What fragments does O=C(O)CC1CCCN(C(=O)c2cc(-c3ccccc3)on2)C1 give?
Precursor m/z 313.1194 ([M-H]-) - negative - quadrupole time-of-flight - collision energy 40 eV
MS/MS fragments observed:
- dominant (> 30 %): 144.046 [C9H6NO-]
- intermediate (5–30 %): 102.035; 126.035 [C9H4N-]
- minor (≤ 5 %): 65.999 [C3NO-]
